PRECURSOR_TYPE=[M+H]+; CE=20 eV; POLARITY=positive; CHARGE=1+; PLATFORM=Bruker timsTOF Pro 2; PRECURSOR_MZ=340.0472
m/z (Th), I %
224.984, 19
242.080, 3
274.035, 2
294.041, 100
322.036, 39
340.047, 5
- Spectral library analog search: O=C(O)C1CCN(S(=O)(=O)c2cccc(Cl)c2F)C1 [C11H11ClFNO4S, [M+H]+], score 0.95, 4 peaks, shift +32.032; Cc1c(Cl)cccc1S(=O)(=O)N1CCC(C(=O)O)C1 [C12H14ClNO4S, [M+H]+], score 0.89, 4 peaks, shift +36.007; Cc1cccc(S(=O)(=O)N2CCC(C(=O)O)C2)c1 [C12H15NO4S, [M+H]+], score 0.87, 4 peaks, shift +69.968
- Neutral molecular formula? C12H12F3NO5S
- Can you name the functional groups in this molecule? carboxylic acid; sulfonamide; benzene ring; pyrrolidine; trifluoromethyl
- Substance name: 1-[2-(trifluoromethoxy)benzenesulfonyl]pyrrolidine-3-carboxylic acid
- Output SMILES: O=C(O)C1CCN(S(=O)(=O)c2ccccc2OC(F)(F)F)C1
